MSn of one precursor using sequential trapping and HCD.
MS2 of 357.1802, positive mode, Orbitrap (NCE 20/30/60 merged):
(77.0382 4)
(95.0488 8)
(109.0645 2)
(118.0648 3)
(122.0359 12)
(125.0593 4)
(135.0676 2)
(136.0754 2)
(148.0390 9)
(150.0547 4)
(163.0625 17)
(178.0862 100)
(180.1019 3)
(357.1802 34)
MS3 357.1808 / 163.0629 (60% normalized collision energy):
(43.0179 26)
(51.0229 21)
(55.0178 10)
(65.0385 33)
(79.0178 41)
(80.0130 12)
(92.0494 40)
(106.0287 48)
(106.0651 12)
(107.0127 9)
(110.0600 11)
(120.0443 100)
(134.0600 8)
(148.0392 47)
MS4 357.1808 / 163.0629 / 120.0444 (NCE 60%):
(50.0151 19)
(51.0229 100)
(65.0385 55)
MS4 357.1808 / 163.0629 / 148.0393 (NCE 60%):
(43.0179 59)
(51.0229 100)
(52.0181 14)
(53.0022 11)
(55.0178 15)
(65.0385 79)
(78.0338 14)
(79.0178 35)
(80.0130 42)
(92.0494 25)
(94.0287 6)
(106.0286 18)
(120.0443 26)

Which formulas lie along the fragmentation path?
C20H25N2O4+, minus C11H16NO2 gives C9H9NO2+, minus C2H3O gives C7H6NO+
C20H25N2O4+, minus C11H16NO2 gives C9H9NO2+, minus CH3 gives C8H6NO2+
1. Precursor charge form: [M+H]+
2. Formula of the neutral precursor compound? C20H24N2O4
3. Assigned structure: N(N=C(C)c1ccc(OC)cc1OC)=C(C)c1ccc(OC)cc1OC
